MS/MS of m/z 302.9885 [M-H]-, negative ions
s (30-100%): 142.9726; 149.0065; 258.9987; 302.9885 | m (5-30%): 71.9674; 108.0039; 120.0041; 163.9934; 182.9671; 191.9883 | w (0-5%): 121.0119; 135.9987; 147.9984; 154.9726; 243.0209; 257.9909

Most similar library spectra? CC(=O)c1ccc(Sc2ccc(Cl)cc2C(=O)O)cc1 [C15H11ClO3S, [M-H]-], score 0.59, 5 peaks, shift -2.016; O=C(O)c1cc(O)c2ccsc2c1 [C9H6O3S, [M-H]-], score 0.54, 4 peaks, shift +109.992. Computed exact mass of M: 303.9961. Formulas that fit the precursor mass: C15H9ClO3S (-1.0 ppm), C9H8ClF3O6 (-1.2 ppm), C7H11Cl2FN4O2S (-2.0 ppm), C15H7Cl2FN2 (-4.1 ppm); 36 CHNOPSFCl formulas within 5 ppm. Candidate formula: C15H9ClO3S. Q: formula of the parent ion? C15H8ClO3S-. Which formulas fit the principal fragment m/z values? 258.9987 C14H8ClOS-, 191.9883 C9H4O3S-, 149.0065 C8H5OS-, 142.9726 C6H4ClS-, 108.0039 C6H4S-. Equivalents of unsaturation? 11. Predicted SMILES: O=c1oc2ccccc2c(O)c1Sc1ccc(Cl)cc1. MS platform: Orbitrap ID-X, MSn scans merged into one pseudo-MS2. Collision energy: merged NCE 20/40/45/60.
